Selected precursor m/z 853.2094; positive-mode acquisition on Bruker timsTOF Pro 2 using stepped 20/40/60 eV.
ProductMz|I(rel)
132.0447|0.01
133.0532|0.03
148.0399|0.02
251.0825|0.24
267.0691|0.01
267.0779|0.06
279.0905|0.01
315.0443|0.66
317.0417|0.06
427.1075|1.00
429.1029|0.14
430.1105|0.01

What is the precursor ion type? [2M+H]+. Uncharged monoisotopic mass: 426.0998. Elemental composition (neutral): C20H18N4O5S. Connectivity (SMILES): Cc1noc(NS(=O)(=O)c2ccc(NC(=O)COc3ccccc3C#N)cc2)c1C.
